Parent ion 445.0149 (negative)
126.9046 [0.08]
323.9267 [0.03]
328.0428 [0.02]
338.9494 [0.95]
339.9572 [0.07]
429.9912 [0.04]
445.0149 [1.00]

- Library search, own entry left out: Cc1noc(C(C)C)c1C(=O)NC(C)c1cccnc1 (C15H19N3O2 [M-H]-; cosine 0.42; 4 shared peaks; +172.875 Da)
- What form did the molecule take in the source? [M-H]-
- Neutral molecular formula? C18H15IN4O2
- Fragmentation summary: 339.9572 C11H7IN3O2-; 338.9494 C11H6IN3O2-; 126.9046 I-
- How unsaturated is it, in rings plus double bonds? 13
- Structure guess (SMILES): COc1cc2c(cc1I)ncc1[nH]c(=O)n(C(C)c3ccccn3)c12
- MS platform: Orbitrap ID-X
- Which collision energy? NCE 20
